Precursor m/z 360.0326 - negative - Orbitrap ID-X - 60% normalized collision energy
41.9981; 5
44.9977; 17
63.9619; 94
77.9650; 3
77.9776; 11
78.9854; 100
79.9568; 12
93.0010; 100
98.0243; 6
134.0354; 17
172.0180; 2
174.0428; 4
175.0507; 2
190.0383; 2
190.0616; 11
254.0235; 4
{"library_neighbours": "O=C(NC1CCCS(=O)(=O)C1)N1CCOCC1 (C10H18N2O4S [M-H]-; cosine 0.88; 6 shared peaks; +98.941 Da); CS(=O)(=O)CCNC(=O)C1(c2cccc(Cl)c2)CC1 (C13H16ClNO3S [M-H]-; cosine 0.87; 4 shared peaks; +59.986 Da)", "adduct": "[M-H]-", "neutral_mass": "361.0402", "formula": "C12H15N3O6S2", "rdbe": "7", "smiles": "CS(=O)(=O)CCNS(=O)(=O)c1ccc(N2C(=O)CCC2=O)nc1"}
